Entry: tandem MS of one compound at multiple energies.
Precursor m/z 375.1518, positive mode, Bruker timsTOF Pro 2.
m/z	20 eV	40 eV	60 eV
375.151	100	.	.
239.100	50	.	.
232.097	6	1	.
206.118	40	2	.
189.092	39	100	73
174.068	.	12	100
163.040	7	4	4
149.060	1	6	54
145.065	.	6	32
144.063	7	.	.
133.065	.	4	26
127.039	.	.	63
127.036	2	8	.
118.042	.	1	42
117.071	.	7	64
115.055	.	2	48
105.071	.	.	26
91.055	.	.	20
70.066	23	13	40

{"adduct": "[M+H]+", "formula": "C20H20F2N2O3", "smiles": "O=C(NCc1cc(F)ccc1F)N1CCCC1c1cccc2c1OCCO2"}
